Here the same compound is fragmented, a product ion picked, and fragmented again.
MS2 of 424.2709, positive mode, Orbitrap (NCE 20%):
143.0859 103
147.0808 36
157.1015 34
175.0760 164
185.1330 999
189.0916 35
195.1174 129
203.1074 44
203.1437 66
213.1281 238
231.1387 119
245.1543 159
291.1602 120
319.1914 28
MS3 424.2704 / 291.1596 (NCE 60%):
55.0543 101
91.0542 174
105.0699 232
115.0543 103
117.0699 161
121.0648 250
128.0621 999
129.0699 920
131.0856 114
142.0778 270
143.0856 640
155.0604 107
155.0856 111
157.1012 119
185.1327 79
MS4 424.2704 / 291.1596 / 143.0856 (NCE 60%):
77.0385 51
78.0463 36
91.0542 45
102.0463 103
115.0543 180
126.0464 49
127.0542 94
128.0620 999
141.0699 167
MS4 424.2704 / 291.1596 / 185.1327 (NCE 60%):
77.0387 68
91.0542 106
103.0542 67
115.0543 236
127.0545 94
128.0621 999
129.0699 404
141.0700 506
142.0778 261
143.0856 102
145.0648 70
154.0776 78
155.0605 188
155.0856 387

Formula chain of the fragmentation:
C23H38NO6+, minus C6H15NO2 gives C17H23O4+, minus C6H12O4 gives C11H11+
C23H38NO6+, minus C6H15NO2 gives C17H23O4+, minus C3H6O4 gives C14H17+
{"adduct": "[M+NH4]+", "formula": "C23H34O6", "smiles": "C=C1C(=O)OC2CC(C)=C(C(C)CCCOC(C)=O)C(OC(=O)CC(C)CC)C12"}
